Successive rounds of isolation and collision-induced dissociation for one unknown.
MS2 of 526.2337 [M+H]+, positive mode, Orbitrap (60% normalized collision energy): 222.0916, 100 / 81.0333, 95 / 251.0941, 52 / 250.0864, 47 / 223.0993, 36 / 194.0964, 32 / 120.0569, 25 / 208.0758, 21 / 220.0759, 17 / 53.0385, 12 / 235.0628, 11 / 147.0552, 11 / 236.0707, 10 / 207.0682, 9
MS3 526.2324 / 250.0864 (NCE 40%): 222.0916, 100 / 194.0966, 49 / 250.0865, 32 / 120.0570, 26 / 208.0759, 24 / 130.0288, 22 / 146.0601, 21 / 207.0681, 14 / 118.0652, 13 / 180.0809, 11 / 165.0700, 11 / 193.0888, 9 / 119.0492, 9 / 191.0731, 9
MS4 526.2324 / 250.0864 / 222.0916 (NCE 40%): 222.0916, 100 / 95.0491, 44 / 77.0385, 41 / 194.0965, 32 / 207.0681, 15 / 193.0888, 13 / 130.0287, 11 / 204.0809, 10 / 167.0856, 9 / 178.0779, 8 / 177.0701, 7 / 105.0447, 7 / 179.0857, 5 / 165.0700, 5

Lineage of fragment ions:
C31H32N3O5+, minus C15H20N2O3 gives C16H12NO2+, minus CO gives C15H12NO+
Molecular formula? C31H31N3O5. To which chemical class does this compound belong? Benzodiazines. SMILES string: COc1ccc(C2Nc3ccccc3C(=O)N2Cc2ccco2)cc1COc1c(C)cc(NC(C)=O)cc1C.
